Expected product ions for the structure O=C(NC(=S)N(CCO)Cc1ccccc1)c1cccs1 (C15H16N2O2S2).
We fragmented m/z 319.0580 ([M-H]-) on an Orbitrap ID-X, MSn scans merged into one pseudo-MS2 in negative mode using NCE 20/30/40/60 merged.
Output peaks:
TALL (over 30%): 57.9755 / 82.9957 / 190.0203 / 235.0542 / 319.0570 | MEDIUM (5 to 30%): 41.9983 / 58.9955 / 118.0297 / 126.0012 / 126.9852 / 173.0719 / 201.0666 / 301.0466 | SHORT (up to 5%): 56.9802 / 90.0349 / 132.0812 / 260.0741 / 283.0361
